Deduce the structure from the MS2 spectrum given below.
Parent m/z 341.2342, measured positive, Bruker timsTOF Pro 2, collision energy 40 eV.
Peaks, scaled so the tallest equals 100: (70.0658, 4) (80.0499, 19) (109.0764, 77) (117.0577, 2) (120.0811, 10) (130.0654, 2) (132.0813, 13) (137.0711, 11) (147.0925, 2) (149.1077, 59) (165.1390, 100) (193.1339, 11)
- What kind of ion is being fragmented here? [M+H]+
- What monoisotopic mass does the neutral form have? 340.2263
- Molecular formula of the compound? C20H28N4O
- Equivalents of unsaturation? 9
- Proper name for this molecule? 2-[3,5-dimethyl-1-(2-methylpropyl)-1H-pyrazol-4-yl]-1-[2-(pyridin-2-yl)pyrrolidin-1-yl]ethan-1-one
- Inferred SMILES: CC(C)Cn1nc(C)c(CC(=O)N2CCCC2c2ccccn2)c1C
